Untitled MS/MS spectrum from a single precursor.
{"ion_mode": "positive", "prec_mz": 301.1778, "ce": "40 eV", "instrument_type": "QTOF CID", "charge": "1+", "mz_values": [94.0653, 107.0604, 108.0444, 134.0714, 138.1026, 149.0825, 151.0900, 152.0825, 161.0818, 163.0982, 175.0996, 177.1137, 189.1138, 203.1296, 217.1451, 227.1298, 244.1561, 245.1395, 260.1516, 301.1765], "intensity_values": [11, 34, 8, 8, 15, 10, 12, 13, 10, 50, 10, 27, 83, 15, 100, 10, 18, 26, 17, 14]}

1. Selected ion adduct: [M+H]+
2. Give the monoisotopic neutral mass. 300.1699
3. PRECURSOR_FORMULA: C15H21N6O+
4. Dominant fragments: 217.1451 C12H17N4+; 189.1138 C10H13N4+; 177.1137 C9H13N4+; 163.0982 C8H11N4+; 107.0604 C6H7N2+
5. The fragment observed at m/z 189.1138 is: C10H13N4+
6. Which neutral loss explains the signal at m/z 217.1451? C3H4N2O
7. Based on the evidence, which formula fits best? C15H20N6O
8. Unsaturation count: 9
9. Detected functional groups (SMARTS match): aniline nitrogen; piperidine; pyrimidine
10. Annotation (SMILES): Cc1noc(C2CCCN(c3cc(NC4CC4)ncn3)C2)n1
